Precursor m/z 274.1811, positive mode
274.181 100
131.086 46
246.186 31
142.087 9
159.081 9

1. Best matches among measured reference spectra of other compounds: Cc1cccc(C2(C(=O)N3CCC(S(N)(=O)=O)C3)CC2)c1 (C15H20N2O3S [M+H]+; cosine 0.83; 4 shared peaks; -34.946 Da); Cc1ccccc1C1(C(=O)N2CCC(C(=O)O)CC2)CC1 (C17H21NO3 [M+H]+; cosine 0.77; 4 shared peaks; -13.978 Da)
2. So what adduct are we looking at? [M+H]+
3. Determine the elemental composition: C17H23NO2
4. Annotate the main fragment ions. 246.186 C16H24NO+; 159.081 C11H11O+; 142.087 C7H12NO2+; 131.086 C10H11+
5. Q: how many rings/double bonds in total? 7
6. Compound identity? [(3S,4S)-4-methyl-1-[1-(2-methylphenyl)cyclopropanecarbonyl]pyrrolidin-3-yl]methanol
7. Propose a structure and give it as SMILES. C1C(C)C(CO)CN1C(=O)C1(c2ccccc2C)CC1
8. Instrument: Bruker timsTOF Pro 2
9. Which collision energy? 20 eV
